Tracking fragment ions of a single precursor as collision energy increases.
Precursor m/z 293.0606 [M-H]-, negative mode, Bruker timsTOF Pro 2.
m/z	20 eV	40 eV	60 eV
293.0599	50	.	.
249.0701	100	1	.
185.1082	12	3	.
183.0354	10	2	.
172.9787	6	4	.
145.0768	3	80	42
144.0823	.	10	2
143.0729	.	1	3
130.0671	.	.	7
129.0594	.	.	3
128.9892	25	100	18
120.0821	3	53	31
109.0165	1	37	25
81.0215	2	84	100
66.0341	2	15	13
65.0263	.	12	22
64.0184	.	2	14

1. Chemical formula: C13H14N2O4S
2. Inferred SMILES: Cc1cccc(NS(=O)(=O)c2c[nH]c(C(=O)O)c2)c1C
